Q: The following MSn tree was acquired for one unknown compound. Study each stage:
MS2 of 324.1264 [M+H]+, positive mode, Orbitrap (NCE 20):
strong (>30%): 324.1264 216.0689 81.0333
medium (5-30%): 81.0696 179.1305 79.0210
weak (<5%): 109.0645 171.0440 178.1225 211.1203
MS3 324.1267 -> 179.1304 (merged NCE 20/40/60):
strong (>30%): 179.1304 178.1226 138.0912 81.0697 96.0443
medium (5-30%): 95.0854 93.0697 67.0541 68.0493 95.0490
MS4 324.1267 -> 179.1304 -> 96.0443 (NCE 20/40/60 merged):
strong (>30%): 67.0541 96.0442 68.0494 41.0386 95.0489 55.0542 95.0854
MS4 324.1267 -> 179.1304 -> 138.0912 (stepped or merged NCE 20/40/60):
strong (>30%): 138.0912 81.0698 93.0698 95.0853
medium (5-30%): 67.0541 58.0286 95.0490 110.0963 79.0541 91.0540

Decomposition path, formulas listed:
C16H22NO4S+ -(C5H5O3S)-> C11H17NO+ -(C6H11)-> C5H6NO+
C16H22NO4S+ -(C5H5O3S)-> C11H17NO+ -(C3H5)-> C8H12NO+
1. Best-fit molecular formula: C16H21NO4S
2. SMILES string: c1ccoc1CS(=O)(=O)C1CCN(C(=O)C2CC=CCC2)C1
